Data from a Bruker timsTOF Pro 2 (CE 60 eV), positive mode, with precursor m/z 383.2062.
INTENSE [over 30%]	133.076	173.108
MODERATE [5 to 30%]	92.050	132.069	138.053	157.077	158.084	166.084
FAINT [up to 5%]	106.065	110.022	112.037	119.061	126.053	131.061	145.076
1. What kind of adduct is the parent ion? [M+H]+
2. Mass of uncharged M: 382.1980
3. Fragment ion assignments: 173.108 C8H14FN2O+; 166.084 C7H11F3N+; 133.076 C8H9N2+
4. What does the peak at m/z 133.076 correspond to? C8H9N2+
5. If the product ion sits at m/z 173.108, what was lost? C11H12F2N2
6. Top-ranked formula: C19H25F3N4O
7. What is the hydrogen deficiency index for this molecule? 8
8. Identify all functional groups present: amide, tertiary amine, benzene ring, piperidine, imidazole, trifluoromethyl
9. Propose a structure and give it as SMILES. Cn1c(C(C)(C)NC(=O)C2CCCN(CC(F)(F)F)C2)nc2ccccc21
